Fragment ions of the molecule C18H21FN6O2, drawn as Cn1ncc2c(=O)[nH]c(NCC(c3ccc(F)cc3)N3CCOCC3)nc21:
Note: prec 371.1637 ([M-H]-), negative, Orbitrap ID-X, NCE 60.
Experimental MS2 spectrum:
	41.0141|7
	41.9981|2
	65.0140|2
	79.0297|4
	121.0516|6
	134.0406|2
	136.0564|2
	149.0337|2
	161.0515|9
	164.0572|100
